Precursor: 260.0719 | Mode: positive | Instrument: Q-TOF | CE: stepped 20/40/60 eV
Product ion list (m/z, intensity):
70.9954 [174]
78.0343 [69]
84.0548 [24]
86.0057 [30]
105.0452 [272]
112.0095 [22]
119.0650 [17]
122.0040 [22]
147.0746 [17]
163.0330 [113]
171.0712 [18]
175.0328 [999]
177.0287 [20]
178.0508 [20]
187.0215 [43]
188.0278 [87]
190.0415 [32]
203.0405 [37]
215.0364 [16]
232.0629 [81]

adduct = [M+H]+
formula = C10H9N7S
smiles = c1ccc(-c2nc(CNc3nnn[nH]3)cs2)nc1
